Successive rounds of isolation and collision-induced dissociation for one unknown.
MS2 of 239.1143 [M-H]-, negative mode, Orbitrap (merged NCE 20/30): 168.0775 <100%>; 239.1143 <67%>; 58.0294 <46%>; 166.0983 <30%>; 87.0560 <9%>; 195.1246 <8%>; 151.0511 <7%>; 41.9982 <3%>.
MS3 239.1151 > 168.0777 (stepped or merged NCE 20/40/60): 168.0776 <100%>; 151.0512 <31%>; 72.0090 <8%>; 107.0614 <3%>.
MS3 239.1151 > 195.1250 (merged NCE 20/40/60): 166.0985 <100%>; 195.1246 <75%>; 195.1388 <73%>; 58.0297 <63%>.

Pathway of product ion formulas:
C10H15N4O3- -(C3H5NO)-> C7H10N3O2-
C10H15N4O3- -(CO2)-> C9H15N4O-
Question: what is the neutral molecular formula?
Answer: C10H16N4O3
Question: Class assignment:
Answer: Organic acids and derivatives > Peptidomimetics > Hybrid peptides
Question: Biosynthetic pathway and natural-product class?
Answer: Amino acids and Peptides; Small peptides
Question: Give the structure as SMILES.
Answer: Cn1cncc1CC(NC(=O)CCN)C(=O)O
Question: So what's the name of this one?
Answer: Anserine
Question: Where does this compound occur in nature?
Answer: Pyropia yezoensis, Caenorhabditis elegans
